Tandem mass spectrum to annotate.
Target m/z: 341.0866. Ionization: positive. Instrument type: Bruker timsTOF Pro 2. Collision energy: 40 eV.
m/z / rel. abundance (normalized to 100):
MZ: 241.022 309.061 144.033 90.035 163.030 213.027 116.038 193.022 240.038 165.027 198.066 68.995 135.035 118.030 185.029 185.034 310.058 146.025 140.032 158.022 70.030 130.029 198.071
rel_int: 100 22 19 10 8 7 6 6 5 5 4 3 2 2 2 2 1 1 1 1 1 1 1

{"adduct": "[M+H]+", "formula": "C14H11F3N4O3", "groups": "methoxy, benzene ring, trifluoromethyl", "smiles": "COC(C)c1noc(-c2ccc(-c3noc(C(F)(F)F)n3)cc2)n1"}
